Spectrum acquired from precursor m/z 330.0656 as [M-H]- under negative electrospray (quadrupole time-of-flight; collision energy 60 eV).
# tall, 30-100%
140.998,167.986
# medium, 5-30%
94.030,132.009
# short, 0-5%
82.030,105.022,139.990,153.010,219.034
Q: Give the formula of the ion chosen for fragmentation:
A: C16H13ClN3O3-
Q: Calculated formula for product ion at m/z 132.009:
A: C7H2NO2-
Q: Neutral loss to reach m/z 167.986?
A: C9H10N2O
Q: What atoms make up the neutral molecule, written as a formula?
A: C16H14ClN3O3
Q: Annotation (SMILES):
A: O=C1CCC(C(=O)Nc2ccc(Oc3ccncc3)c(Cl)c2)N1
